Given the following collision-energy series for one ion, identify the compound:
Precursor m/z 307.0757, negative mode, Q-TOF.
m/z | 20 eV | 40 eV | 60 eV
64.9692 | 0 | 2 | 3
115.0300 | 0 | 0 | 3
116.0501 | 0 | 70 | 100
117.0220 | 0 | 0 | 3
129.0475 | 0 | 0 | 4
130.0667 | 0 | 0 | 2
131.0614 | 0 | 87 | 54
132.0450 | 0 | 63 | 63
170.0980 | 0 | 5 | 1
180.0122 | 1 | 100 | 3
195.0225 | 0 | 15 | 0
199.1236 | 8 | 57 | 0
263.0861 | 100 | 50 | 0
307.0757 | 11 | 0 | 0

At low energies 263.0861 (C13H15N2O2S-) dominates the spectrum; 116.0501 (C8H6N-) does so at high energies.
1. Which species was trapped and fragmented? [M-H]-
2. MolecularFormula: C14H16N2O4S
3. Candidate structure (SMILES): Cc1cc(S(=O)(=O)N2CCCC(C(=O)O)C2)ccc1C#N
4. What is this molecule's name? 1-(4-cyano-3-methylbenzenesulfonyl)piperidine-3-carboxylic acid
